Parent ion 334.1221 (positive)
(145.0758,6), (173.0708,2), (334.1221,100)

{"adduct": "[M+H]+", "formula": "C16H19N3O3S", "precursor_ion": "C16H20N3O3S+", "fragments": "145.0758 C9H9N2+", "smiles": "C(=O)(Cc1cn2cccc(C)c2n1)N1CC2CS(=O)(=O)CC2C1", "instrument": "Orbitrap ID-X", "collision_energy": "NCE 20%"}
